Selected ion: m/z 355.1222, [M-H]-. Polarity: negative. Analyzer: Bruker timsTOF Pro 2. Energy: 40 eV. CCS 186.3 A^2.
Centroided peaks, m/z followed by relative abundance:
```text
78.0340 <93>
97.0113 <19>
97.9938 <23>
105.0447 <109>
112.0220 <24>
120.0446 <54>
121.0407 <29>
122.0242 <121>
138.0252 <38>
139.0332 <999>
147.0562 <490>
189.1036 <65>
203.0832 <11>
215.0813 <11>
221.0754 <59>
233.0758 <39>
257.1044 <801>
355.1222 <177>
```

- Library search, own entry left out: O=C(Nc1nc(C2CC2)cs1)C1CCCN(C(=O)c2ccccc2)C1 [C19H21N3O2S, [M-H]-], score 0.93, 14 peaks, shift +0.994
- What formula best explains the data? C18H20N4O2S
- Main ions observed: 189.1036 C11H13N2O-; 147.0562 C8H7N2O-; 139.0332 C6H7N2S-; 105.0447 C6H5N2-; 78.0340 C5H4N-
- In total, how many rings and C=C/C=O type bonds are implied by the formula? 11
- Annotation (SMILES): C1CC1c1csc(NC(=O)C2CCCN(C(=O)c3ccncc3)C2)n1
- Compound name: N-(4-cyclopropyl-1,3-thiazol-2-yl)-1-(pyridine-4-carbonyl)piperidine-3-carboxamide
